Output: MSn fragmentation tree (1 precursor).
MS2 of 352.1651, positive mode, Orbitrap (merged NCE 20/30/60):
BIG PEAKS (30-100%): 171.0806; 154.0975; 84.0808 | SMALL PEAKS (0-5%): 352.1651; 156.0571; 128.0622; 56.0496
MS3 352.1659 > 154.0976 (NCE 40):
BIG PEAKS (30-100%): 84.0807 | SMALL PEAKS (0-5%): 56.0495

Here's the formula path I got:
C20H22N3O3+ -(C13H10O2)-> C7H12N3O+
- How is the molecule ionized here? [M+H]+
- Formula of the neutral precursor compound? C20H21N3O3
- SMILES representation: c1nc(C2CCCCN2C(=O)Cc2cccc3ccc(OC)cc23)no1
